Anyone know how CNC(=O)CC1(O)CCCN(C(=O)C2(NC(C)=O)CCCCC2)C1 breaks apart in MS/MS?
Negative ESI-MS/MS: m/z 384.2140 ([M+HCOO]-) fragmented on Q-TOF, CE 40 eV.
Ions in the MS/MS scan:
265.1568	100	C14H21N2O3-
166.0878	31	C9H12NO2-
223.1491	30
153.1034	19	C8H13N2O-
98.0596	15	C5H8NO-
166.0845	11
80.0505	8	C5H6N-
72.0453	8	C3H6NO-
266.1558	7
223.1445	7	C12H19N2O2-
223.1416	5
122.0948	4
